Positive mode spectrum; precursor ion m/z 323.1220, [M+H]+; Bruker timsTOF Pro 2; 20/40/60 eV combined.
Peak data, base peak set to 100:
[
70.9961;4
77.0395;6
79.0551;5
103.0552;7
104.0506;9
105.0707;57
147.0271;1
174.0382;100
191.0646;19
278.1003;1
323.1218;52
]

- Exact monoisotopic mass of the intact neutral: 322.1140
- Proposed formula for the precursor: C19H19N2OS+
- Peak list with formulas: 191.0646 C10H11N2S+; 174.0382 C10H8NS+; 105.0707 C8H9+
- State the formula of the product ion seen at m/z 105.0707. C8H9+
- The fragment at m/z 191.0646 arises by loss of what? C9H8O
- What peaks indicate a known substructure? 77.0395 = phenyl
- Which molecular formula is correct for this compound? C19H18N2OS
- Double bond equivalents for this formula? 12
- What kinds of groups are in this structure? amide, benzene ring, thiazole
- What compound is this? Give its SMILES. CC(C(=O)NCc1csc(-c2ccccc2)n1)c1ccccc1
